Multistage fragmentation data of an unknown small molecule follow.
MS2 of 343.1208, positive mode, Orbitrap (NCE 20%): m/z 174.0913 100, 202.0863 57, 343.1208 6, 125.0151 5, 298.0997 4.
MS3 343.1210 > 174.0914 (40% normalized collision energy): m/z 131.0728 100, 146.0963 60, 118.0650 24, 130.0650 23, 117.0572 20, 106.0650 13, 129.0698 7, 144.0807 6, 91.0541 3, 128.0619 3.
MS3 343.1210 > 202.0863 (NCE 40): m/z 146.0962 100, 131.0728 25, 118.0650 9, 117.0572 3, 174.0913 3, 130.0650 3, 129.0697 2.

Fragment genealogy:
C19H20ClN2O2+ -(C8H8ClNO)-> C11H12NO+
C19H20ClN2O2+ -(C7H8ClN)-> C12H12NO2+
Question: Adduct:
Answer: [M+H]+
Question: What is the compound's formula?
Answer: C19H19ClN2O2
Question: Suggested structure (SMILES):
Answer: CC1(C)C(=O)N(CC(=O)NCc2ccccc2Cl)c2ccccc21
Question: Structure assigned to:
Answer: N-[(2-CHLOROPHENYL)METHYL]-2-(3,3-DIMETHYL-2-OXO-2,3-DIHYDRO-1H-INDOL-1-YL)ACETAMIDE
